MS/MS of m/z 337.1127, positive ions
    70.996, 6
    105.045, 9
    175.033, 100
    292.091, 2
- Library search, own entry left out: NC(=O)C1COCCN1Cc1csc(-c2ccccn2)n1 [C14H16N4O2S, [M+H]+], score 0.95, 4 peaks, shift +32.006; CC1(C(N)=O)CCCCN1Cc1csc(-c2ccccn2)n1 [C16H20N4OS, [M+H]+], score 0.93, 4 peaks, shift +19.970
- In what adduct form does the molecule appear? [M+H]+
- Elemental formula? C18H16N4OS
- What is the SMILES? NC(=O)C1Cc2ccccc2N1Cc1csc(-c2ccccn2)n1
- Instrument: Bruker timsTOF Pro 2
- Which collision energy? 40 eV
